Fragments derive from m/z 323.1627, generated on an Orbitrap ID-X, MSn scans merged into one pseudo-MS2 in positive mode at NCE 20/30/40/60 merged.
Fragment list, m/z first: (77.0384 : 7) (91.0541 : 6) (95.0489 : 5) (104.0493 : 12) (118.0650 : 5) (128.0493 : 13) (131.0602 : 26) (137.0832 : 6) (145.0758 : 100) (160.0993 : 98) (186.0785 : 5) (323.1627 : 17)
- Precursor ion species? [M]+
- Formula: C19H21N3O2
- Enter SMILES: CCOc1ccccc1NC(=O)Nc1cn(CC)c2ccccc12
